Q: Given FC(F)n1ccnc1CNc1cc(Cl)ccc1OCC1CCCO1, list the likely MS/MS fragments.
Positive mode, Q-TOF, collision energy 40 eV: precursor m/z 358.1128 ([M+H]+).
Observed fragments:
• 81.0449 / 11
• 119.0418 / 39
• 129.0108 / 14
• 131.0418 / 64
• 156.0215 / 100
• 196.0534 / 15
• 238.0795 / 6
• 240.0793 / 17
Collision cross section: 175.5
